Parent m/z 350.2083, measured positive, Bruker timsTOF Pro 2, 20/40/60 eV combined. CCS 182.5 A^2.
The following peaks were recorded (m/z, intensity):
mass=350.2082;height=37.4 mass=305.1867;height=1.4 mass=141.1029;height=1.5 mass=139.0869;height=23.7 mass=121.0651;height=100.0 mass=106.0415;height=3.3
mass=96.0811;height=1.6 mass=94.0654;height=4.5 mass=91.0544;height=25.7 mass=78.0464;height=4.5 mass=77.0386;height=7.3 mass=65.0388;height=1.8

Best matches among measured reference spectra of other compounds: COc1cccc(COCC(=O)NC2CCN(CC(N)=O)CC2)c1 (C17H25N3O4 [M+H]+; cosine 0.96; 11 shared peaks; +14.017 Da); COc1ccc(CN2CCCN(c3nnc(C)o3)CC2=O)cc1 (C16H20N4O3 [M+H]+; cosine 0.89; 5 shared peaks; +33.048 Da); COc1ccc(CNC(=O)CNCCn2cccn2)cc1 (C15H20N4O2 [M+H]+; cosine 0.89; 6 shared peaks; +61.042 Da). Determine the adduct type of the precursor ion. [M+H]+. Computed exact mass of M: 349.2002. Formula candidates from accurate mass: C11H24F5N7 (-0.9 ppm), C19H23N7 (-1.3 ppm), C18H27N3O4 (+2.5 ppm), C13H28ClN7O2 (+4.9 ppm), C15H31N3O4S (-7.2 ppm); 29 CHNOPSFCl formulas within 10 ppm. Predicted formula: C18H27N3O4. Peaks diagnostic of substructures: 91.0544 = benzyl/tropylium, 77.0386 = phenyl. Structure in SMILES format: COc1cccc(COC(C)C(=O)NC2CCN(CC(N)=O)CC2)c1. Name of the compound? N-[1-(carbamoylmethyl)piperidin-4-yl]-2-[(3-methoxyphenyl)methoxy]propanamide.
